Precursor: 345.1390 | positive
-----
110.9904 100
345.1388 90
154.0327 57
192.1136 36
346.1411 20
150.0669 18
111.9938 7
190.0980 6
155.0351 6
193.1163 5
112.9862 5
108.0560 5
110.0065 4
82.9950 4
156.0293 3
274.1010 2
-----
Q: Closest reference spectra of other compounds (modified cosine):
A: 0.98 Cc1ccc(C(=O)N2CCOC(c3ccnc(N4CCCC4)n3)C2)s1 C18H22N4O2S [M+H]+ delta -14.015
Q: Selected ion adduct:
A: [M+H]+
Q: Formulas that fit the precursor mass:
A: C14H18F6N2O (-1.8 ppm), C11H19F3N4O5 (+2.8 ppm), C17H20N4O2S (+3.0 ppm), C14H30ClO3PS (-7.1 ppm); 71 CHNOPSFCl formulas within 10 ppm
Q: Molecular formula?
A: C17H20N4O2S
Q: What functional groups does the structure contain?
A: amide; morpholine; pyrrolidine; thiophene; pyrimidine
Q: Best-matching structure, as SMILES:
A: O=C(c1cccs1)N1CCOC(c2ccnc(N3CCCC3)n2)C1
Q: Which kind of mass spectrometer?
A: Bruker timsTOF Pro 2
Q: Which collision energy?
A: 20/40/60 eV combined
Q: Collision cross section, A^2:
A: 181.1
